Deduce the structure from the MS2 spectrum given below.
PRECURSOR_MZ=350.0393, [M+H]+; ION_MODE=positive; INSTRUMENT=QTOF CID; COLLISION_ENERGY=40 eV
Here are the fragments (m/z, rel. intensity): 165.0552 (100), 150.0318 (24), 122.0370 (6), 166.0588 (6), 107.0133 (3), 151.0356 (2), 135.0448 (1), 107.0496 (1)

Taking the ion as [M+H]+, the neutral mass is 350.0393 - 1.0073 = 349.0320 Da.
Elemental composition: C16H16BrNO3, +1.9 ppm, RDBE 9.
Assign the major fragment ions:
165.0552 C9H9O3+, loss of C7H8BrN
122.0370 C7H6O2+, loss of C9H11BrNO
Interpreted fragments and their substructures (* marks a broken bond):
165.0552 *C(=O)c1c(OC)cccc1OC
Record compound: N-(4-bromo-2-methylphenyl)-2,6-dimethoxybenzamide [C16H16BrNO3] COc1cccc(OC)c1C(=O)Nc1ccc(Br)cc1C
